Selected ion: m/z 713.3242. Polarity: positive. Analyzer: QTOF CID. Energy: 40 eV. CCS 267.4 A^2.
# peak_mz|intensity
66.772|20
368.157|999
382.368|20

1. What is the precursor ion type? [2M+Na]+
2. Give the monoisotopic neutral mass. 345.1689
3. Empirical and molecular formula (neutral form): C18H23N3O4
